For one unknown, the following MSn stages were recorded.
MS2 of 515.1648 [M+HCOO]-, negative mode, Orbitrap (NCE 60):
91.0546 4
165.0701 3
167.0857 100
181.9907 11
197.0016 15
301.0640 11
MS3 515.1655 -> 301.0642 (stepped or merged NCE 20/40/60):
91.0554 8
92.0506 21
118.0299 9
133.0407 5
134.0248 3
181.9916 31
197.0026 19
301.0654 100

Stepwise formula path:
C29H27N2O5S- -(C14H14O2)-> C15H13N2O3S-
{"formula": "C28H26N2O3S", "smiles": "O=C(Nc1ccc(S(=O)(=O)NCCc2ccccc2)cc1)C(c1ccccc1)c1ccccc1", "name": "2,2-diphenyl-N-(4-{[(2-phenylethyl)amino]sulfonyl}phenyl)acetamide"}
